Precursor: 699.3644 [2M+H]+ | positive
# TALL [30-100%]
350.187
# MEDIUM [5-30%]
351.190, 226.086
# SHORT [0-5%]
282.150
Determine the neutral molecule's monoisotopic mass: 349.1790
Neutral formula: C21H23N3O2
Which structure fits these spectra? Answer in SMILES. CC(C)(C)c1ccc(O)c(NC(=O)c2cccc(Cn3ccnc3)c2)c1
Which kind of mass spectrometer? Bruker timsTOF Pro 2
Collision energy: 20/40/60 eV combined
Collision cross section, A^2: 263.5
